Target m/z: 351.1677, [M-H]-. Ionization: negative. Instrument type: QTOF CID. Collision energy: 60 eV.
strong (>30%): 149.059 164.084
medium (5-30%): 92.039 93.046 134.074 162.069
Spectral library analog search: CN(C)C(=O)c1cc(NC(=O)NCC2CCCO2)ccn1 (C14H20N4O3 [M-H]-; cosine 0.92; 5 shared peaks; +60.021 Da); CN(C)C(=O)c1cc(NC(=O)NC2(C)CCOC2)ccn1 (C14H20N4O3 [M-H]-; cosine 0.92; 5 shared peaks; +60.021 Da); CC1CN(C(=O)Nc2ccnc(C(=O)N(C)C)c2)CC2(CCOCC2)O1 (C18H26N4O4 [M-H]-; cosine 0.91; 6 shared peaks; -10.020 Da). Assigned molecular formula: C16H24N4O5. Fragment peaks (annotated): 164.084 C8H10N3O-; 93.046 C5H5N2-; 92.039 C5H4N2-. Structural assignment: O=C(Nc1ccnc(C(=O)N(C)C)c1)NC(C)(COC)CC(=O)OC.
